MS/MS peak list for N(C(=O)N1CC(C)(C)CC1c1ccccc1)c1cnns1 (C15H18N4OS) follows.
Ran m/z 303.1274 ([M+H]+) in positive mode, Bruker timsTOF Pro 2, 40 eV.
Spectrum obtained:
mz <- c(91.055, 97.065, 105.034, 117.070, 145.102, 159.117, 174.128, 202.123)
I <- c(90, 9, 9, 100, 11, 19, 18, 13)
